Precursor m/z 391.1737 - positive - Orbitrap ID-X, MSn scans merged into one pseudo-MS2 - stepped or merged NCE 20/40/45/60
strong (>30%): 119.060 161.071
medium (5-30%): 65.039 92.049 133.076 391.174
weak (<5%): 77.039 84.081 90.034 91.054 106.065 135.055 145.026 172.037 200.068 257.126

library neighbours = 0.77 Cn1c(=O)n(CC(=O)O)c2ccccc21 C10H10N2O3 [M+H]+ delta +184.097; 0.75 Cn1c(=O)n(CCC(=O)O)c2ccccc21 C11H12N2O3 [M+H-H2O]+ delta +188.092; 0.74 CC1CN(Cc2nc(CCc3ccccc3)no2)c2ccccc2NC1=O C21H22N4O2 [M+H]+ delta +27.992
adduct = [M+H]+
neutral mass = 390.1667
candidate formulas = C22H27FO3S (-0.2 ppm), C20H21F3N4O (-0.8 ppm), C13H27FN2O10 (+3.7 ppm), C17H22F4N4O2 (-3.8 ppm), C20H27ClN4S (+4.9 ppm); 53 CHNOPSFCl formulas within 5 ppm
formula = C20H21F3N4O
fragments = 257.126 C13H16F3N2+; 200.068 C10H9F3N+; 161.071 C9H9N2O+; 145.026 C7H4F3+; 133.076 C8H9N2+; 119.060 C7H7N2+; 92.049 C6H6N+; 65.039 C5H5+
class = Diazinanes / Piperazines
smiles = O=c1[nH]c2ccccc2n1CCN1CCN(c2cccc(C(F)(F)F)c2)CC1
name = Flibanserin
